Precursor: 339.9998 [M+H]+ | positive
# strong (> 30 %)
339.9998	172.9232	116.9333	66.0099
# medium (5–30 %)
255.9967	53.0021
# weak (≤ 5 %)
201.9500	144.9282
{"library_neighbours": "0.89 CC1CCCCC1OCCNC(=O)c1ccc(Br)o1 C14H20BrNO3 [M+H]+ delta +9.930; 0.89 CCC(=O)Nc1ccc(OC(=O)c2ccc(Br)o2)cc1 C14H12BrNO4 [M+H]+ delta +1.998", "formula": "C14H14BrNO2S", "fragments": "172.9232 C5H2BrO2+; 116.9333 C3H2Br+; 66.0099 C4H2O+", "groups": "amide, piperidine, furan, thiophene, aryl bromide", "smiles": "C1CN(C(=O)c2ccc(Br)o2)CCC1c1cccs1", "instrument": "Orbitrap ID-X, MSn scans merged into one pseudo-MS2", "collision_energy": "merged NCE 20/40/45/60"}
